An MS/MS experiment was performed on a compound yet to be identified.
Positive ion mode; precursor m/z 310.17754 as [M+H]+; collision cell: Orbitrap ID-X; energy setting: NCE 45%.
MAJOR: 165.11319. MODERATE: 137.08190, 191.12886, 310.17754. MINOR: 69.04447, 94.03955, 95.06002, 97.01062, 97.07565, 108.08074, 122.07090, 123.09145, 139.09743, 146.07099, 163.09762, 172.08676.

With [M+H]+ as the ion type, we get M = 310.17754 - 1.0073 = 309.1703.
For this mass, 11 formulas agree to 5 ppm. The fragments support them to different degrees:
C16H19N7 +0.2 ppm, 99%
C13H20FN7O -3.5 ppm, 99%
C15H23N3O4 +4.6 ppm, 13%
Tied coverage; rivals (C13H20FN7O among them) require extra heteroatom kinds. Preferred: C16H19N7, +0.2 ppm, RDBE 11.
Reading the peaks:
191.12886 C10H15N4+, loss of C6H5N3
165.11319 C8H13N4+, loss of C8H7N3
146.07099 C8H8N3+, loss of C8H12N4
137.08190 C6H9N4+, loss of C10H11N3
Structure: CCNc1ccnc(N2CCN(c3cccnc3C#N)CC2)n1 (C16H19N7).
